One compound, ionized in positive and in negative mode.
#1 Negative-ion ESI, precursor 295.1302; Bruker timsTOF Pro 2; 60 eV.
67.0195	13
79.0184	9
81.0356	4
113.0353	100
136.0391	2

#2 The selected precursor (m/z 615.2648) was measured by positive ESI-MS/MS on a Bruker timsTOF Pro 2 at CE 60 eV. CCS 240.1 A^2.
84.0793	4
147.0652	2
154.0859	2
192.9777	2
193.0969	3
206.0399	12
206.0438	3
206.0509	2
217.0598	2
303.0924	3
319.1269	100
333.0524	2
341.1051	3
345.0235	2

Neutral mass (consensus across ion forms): 296.1375 from 295.1302 as [M-H]-; 296.1378 from 615.2648 as [2M+Na]+
FORMULA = C14H20N2O5
FRAGMENTS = from the [M-H]- precursor, 113.0353 C4H5N2O2-, 81.0356 C5H5O-, 79.0184 C5H3O-, 67.0195 C4H3O-
SMILES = c1ccc(C(=O)NC(C)C(=O)NCC(CCC)C(=O)O)o1
